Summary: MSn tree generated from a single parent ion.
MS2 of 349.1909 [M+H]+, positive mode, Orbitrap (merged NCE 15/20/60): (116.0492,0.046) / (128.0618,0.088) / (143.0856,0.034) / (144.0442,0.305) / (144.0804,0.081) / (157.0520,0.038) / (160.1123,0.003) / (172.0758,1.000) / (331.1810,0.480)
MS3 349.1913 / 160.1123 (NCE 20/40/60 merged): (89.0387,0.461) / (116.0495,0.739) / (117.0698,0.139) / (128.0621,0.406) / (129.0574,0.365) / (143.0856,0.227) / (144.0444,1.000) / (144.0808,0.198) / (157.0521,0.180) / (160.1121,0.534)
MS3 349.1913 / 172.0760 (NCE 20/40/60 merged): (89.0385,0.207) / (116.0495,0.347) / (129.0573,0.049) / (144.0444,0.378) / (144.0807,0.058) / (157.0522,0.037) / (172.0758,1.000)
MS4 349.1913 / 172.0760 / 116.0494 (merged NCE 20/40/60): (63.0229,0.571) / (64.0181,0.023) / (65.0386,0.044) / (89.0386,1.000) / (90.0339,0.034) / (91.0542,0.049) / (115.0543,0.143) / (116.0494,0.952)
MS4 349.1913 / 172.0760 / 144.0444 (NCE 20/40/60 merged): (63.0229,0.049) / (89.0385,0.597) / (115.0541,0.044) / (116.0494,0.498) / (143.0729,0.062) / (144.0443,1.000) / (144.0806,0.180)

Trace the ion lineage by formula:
C22H25N2O2+, minus C11H11NO2 gives C11H14N+
C22H25N2O2+, minus C11H15NO gives C11H10NO+, minus C3H4O gives C8H6N+
C22H25N2O2+, minus C11H15NO gives C11H10NO+, minus C2H4 gives C9H6NO+
{"formula": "C22H24N2O2", "smiles": "CCn1cc(C(=O)NCC2(C(O)c3ccccc3)CC2)c2ccccc21"}
